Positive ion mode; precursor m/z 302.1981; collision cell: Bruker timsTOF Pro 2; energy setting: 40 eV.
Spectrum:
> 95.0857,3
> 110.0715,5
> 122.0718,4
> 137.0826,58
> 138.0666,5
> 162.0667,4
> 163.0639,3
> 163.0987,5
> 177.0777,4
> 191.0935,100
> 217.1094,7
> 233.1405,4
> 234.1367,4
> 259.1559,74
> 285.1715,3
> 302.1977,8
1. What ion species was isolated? [M+H]+
2. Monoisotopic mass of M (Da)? 301.1903
3. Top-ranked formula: C16H23N5O
4. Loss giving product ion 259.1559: C2H5N
5. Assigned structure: O=C(Nc1cnc(N2CCNCC2)nc1)C1CC2CCCC21
